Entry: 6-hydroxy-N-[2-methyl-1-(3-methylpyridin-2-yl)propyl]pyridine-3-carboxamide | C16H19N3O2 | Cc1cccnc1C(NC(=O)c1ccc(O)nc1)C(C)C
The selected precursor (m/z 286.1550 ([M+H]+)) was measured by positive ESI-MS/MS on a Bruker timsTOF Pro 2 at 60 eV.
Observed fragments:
Dominant (above 30% of base peak):
94.0294 [C5H4NO+] 106.0657 [C7H8N+] 107.0736 [C7H9N+] 118.0658 122.0245 [C6H4NO2+] 132.0815 [C9H10N+]
Intermediate (5-30%):
66.0340 [C4H4N+] 77.0389 [C6H5+] 79.0544 91.0548 [C7H7+] 92.0502 [C6H6N+] 117.0580 120.0814 148.1128 [C10H14N+]
Minor (below 5%):
78.0344 [C5H4N+]
